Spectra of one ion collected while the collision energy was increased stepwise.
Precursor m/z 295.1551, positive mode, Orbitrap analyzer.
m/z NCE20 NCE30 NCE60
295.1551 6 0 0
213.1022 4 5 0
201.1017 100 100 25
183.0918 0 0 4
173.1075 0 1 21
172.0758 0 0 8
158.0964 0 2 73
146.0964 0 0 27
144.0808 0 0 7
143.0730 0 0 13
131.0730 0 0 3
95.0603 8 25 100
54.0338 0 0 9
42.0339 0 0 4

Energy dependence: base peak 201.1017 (C12H13N2O+) at low CE -> 95.0603 (C5H7N2+) at high CE.
Question: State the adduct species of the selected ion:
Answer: [M+H]+
Question: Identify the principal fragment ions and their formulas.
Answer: 201.1017 C12H13N2O+, 173.1075 C11H13N2+, 158.0964 C11H12N+, 146.0964 C10H12N+, 143.0730 C10H9N+, 95.0603 C5H7N2+
Question: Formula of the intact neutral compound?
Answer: C17H18N4O
Question: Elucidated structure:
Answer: c1(C)[nH]cnc1CN1CCc2c(c3ccccc3n2C)C1=O
Question: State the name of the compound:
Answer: alosetron
